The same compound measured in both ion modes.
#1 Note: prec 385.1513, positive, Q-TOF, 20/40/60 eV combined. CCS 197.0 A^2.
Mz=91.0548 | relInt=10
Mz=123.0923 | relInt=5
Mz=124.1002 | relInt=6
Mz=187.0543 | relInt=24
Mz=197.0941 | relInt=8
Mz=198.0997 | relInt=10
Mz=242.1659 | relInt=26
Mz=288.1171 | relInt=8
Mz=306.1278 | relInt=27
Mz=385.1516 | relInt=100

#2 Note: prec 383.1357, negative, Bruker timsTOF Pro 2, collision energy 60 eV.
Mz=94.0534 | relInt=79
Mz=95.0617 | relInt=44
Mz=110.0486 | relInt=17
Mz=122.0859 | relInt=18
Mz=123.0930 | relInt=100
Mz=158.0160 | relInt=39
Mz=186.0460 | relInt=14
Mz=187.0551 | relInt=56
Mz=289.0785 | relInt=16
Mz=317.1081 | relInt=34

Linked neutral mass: 384.1440 from 385.1513 as [M+H]+; 384.1430 from 383.1357 as [M-H]-
formula	C17H22F2N4O2S
fragments	from the [M+H]+ precursor, 306.1278 C15H20N3O2S+; 124.1002 C7H12N2+; 91.0548 C7H7+
smiles	CCn1nc(C)c(S(=O)(=O)Nc2ccc3c(c2)CN(CC(F)F)C3)c1C
name	N-[2-(2,2-difluoroethyl)-2,3-dihydro-1H-isoindol-5-yl]-1-ethyl-3,5-dimethyl-1H-pyrazole-4-sulfonamide
